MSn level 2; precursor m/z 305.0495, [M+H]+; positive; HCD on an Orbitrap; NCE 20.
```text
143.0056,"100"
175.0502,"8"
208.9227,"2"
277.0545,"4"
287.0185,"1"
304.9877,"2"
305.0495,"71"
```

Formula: C15H10ClFN2O2
Precursor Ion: C15H11ClFN2O2+
Smiles: Fc1cccc(Cl)c1Cn1nc(-c2ccco2)ccc1=O
